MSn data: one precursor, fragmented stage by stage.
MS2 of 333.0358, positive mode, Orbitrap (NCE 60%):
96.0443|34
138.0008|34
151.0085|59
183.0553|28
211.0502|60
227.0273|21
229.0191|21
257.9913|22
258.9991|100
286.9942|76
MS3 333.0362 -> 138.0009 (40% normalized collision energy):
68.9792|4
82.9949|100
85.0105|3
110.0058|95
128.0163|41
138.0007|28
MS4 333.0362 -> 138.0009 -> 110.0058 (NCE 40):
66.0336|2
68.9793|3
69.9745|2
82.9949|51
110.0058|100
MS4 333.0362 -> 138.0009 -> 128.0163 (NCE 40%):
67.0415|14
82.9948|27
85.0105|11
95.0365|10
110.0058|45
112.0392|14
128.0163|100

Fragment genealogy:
C15H13N2O3S2+ -(C9H9NO2S)-> C6H4NOS+ -(CO)-> C5H4NS+
What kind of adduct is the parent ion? [M+H]+
Top-ranked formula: C15H12N2O3S2
Deduced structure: CCOc1ccc2nc(Sc3ncccc3C(=O)O)sc2c1
